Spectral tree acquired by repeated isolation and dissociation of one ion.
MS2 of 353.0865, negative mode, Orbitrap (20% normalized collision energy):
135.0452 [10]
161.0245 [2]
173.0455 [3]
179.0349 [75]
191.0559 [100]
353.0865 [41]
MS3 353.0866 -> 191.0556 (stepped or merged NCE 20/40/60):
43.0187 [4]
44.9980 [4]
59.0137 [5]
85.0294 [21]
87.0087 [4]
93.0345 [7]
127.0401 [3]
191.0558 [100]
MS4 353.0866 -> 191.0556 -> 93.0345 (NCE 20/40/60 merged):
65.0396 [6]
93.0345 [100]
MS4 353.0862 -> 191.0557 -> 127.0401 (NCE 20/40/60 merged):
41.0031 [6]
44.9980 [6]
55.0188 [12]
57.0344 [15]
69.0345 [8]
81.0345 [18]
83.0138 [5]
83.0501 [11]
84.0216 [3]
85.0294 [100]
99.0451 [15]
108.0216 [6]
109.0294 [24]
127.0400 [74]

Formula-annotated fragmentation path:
C16H17O9- -(C9H6O3)-> C7H11O6- -(CH6O5)-> C6H5O-
C16H17O9- -(C9H6O3)-> C7H11O6- -(CH4O3)-> C6H7O3-
What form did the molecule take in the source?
[M-H]-
Formula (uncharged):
C16H18O9
2D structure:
O=C(C=Cc1ccc(O)c(O)c1)OC1CC(O)(C(=O)O)CC(O)C1O
